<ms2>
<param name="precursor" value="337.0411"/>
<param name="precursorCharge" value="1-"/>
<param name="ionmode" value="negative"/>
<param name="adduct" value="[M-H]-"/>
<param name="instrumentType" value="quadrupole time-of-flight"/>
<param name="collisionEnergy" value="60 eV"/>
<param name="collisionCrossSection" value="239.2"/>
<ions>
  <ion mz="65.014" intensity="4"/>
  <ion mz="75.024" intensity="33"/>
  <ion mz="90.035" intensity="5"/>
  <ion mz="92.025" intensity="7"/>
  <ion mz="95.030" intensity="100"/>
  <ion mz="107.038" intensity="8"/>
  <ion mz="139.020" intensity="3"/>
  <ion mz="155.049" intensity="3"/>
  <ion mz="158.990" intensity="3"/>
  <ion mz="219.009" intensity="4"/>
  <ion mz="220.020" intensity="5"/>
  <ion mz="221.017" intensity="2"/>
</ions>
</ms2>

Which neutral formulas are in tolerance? C13H11FN4O4S (-0.4 ppm), C8H18Cl2FN4O3P (+1.8 ppm), C8H21Cl2N4O2PS (-4.8 ppm), C13H8F2N4O5 (+6.2 ppm); 120 CHNOPSFCl formulas within 10 ppm. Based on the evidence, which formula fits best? C13H11FN4O4S. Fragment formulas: 139.020 C7H4FO2-, 95.030 C6H4F-, 92.025 C4H2N3-, 75.024 C6H3-, 65.014 C3HN2-. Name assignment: 4-{[1-(2-cyanoethyl)-1H-pyrazol-3-yl]sulfamoyl}-3-fluorobenzoic acid. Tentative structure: O=C(O)c1ccc(S(=O)(=O)Nc2ccn(CCC#N)n2)c(F)c1.
